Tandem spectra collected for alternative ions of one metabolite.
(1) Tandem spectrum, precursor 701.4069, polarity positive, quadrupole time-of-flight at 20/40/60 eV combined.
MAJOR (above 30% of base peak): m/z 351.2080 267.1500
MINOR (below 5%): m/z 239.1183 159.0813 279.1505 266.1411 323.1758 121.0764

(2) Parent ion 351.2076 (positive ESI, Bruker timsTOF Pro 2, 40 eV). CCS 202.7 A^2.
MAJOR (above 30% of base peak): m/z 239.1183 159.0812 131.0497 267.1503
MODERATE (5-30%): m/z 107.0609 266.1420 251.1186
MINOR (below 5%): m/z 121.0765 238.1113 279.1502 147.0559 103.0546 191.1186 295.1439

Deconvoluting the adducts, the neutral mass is 350.1998 from 701.4069 as [2M+H]+; 350.2003 from 351.2076 as [M+H]+.
Formula	C22H26N2O2
Fragments	from the [2M+H]+ precursor, 351.2080 C22H27N2O2+; 267.1500 C17H19N2O+; 239.1183 C15H15N2O+; 159.0813 C11H11O+
Smiles	O=C(Nc1ccc(NC2CCOCC2)cc1)c1ccc(C2CCC2)cc1
